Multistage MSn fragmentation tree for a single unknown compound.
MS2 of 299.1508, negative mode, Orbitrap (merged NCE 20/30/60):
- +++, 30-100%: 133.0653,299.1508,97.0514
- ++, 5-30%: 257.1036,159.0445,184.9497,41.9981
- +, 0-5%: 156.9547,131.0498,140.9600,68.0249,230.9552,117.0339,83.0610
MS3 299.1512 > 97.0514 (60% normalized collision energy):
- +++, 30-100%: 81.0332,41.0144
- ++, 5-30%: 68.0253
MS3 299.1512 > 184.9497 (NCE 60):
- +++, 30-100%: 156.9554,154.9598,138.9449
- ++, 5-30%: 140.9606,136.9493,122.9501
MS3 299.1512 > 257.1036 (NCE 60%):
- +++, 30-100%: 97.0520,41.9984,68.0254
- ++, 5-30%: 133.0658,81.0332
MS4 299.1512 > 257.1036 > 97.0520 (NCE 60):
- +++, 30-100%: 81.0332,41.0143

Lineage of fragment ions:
C16H19N4O2- -(C13H14O2)-> C3H5N4-
C16H19N4O2- -(C3H6)-> C13H13N4O2- -(C10H8O2)-> C3H5N4-
Which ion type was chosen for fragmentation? [M-H]-. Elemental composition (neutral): C16H20N4O2. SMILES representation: CC(C)n1cnnc1CNC(=O)C1CCOc2ccccc21. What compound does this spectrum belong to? N-{[4-(propan-2-yl)-4H-1,2,4-triazol-3-yl]methyl}-3,4-dihydro-2H-1-benzopyran-4-carboxamide.
